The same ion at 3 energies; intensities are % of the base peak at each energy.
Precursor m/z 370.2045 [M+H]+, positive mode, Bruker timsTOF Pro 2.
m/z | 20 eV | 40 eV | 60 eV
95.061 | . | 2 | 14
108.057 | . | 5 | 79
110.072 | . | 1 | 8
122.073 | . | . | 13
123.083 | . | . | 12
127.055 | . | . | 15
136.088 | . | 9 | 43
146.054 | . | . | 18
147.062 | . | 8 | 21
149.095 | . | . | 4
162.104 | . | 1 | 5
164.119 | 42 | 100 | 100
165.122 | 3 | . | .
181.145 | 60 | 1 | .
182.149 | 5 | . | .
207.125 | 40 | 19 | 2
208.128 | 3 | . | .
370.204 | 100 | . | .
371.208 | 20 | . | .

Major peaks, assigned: 207.125 C10H15N4O+, 147.062 C10H8F+, 146.054 C10H7F+. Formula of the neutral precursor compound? C20H24FN5O. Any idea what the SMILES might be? Cn1cc(N2CCCC(NC(=O)NC3C4Cc5cc(F)ccc5C43)C2)cn1. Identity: 3-{4-fluoro-1H,1aH,6H,6aH-cyclopropa[a]inden-1-yl}-1-[1-(1-methyl-1H-pyrazol-4-yl)piperidin-3-yl]urea.
